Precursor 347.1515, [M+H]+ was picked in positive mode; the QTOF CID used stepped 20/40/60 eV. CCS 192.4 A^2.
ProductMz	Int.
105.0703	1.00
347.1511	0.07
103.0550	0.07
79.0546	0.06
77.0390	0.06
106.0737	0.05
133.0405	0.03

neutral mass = 346.1430
fragments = 105.0703 C8H9+, 103.0550 C8H7+, 79.0546 C6H7+
diagnostic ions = 77.0390 = phenyl
formula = C20H18N4O2
smiles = Cc1ccc(Cn2cccc(NC(=O)c3cc(C#N)cn3C)c2=O)cc1
